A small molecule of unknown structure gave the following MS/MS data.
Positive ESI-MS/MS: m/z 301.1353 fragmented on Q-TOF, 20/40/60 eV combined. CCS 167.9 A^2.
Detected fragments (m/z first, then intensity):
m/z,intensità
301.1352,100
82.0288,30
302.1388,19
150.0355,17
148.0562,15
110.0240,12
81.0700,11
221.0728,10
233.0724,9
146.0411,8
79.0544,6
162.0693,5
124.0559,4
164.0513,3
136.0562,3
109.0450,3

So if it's [M+H]+, the molecule itself is 301.1353 - 1.0073 = 300.1280 Da.
Only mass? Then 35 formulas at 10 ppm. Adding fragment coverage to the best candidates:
C14H18F2N2O3 -1.8 ppm, 76%
C17H17FN2O2 +2.1 ppm, 84%
C7H15F3N8O2 +3.4 ppm, 72%
C10H14F2N8O +7.2 ppm, 71%
Best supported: C17H17FN2O2, mass error +2.1 ppm, RDBE 10.
Product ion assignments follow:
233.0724 C12H10FN2O2+, loss of C5H8
221.0728 C11H10FN2O2+, loss of C6H8
150.0355 C8H5FNO+, loss of C9H13NO
148.0562 C9H7FN+, loss of C8H11NO2
146.0411 C9H5FN+, loss of C8H13NO2
110.0240 C5H4NO2+, loss of C12H14FN
82.0288 C4H4NO+, loss of C13H14FNO
81.0700 C6H9+, loss of C11H9FN2O2
79.0544 C6H7+, loss of C11H11FN2O2
Confirmed: Cc1cc(C(=O)N2CC3(CCCC3)c3c(F)cccc32)on1 (C17H17FN2O2).
